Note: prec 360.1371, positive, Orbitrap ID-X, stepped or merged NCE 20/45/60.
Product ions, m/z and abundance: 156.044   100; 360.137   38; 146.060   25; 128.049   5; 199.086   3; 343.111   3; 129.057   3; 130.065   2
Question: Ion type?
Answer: [M+H]+
Question: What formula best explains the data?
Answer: C18H21N3O3S
Question: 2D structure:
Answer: N=S1(=O)CCC2(CC1)CN(C(=O)c1ccc3ccncc3c1)CCO2
